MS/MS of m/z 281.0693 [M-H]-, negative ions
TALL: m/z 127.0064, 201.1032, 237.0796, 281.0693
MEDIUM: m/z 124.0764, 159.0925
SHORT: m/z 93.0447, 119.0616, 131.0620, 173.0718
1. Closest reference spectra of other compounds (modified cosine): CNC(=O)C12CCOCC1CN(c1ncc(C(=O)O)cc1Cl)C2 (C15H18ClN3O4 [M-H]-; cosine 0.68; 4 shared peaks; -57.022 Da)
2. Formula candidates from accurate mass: C12H15N2O4P (-1.3 ppm), C7H16ClN6O2P (+1.7 ppm), C13H15ClN2O3 (-1.9 ppm), C10H15FO8 (+5.2 ppm), C10H14F3N2O2P (+7.4 ppm); 36 CHNOPSFCl formulas within 10 ppm
3. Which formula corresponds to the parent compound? C13H15ClN2O3
4. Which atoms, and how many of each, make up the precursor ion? C13H14ClN2O3-
5. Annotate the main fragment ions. 237.0796 C12H14ClN2O-; 201.1032 C12H13N2O-; 159.0925 C10H11N2-; 127.0064 C5H4ClN2-; 124.0764 C7H10NO-
6. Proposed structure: O=C(O)c1cnc(NC2CC(O)C23CCC3)c(Cl)c1
7. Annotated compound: 5-chloro-6-({3-hydroxyspiro[3.3]heptan-1-yl}amino)pyridine-3-carboxylic acid
8. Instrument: Bruker timsTOF Pro 2
9. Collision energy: 20 eV
10. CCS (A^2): 193.6
